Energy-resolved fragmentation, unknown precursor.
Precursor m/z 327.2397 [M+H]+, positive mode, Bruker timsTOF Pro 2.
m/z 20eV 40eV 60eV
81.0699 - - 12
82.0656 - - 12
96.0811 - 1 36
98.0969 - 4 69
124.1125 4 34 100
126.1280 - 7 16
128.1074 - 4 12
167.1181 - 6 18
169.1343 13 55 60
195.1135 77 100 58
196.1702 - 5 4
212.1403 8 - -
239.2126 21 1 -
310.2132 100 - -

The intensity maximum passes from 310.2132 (C16H28N3O3+) at low energy to 124.1125 (C8H14N+) at high energy.
Question: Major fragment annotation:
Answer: 310.2132 C16H28N3O3+; 239.2126 C14H27N2O+; 195.1135 C10H15N2O2+; 169.1343 C9H17N2O+; 167.1181 C9H15N2O+; 128.1074 C7H14NO+; 126.1280 C8H16N+; 124.1125 C8H14N+
Question: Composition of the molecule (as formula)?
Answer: C16H30N4O3
Question: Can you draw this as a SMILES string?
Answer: C1CC(CN2CC(C)OC(C)C2)CCN1C(C)C(=O)NC(N)=O
